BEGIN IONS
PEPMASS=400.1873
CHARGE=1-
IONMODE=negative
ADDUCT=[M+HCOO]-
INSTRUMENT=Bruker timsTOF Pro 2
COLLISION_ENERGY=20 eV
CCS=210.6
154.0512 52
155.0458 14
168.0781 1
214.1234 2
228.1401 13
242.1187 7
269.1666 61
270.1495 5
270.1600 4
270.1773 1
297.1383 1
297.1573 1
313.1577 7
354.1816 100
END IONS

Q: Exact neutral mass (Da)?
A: 355.1896
Q: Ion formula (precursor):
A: C21H26N3O5-
Q: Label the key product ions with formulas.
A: 354.1816 C20H24N3O3-; 242.1187 C15H16NO2-; 228.1401 C15H18NO-
Q: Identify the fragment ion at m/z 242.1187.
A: C15H16NO2-
Q: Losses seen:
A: CH2O2 (formic acid from the adduct) to 354.1816
Q: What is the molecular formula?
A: C20H25N3O3
Q: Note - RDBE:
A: 10
Q: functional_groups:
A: amide; alcohol; benzene ring; pyrrolidine
Q: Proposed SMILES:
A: C(=O)(CC=Cc1ccc(C(C)C)cc1)N1CC(O)CC1c1nc(C)no1
